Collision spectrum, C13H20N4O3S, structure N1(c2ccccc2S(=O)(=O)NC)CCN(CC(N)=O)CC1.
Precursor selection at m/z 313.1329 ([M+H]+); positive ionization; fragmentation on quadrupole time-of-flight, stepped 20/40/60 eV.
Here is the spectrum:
109.011 19
117.058 23 C8H7N+
130.066 16 C9H8N+
131.067 14
132.080 18 C9H10N+
136.022 24 C7H6NS+
144.074 16
145.077 28
148.022 25 C8H6NS+
150.038 25 C8H8NS+
160.100 19 C10H12N2+
162.038 22 C9H8NS+
178.033 28 C9H8NOS+
189.048 15 C10H9N2S+
205.044 19 C10H9N2OS+
206.051 25 C10H10N2OS+
237.070 16 C11H13N2O2S+
268.112 28 C12H18N3O2S+
282.091 26 C12H16N3O3S+
313.133 100 C13H21N4O3S+
CCS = 167.9
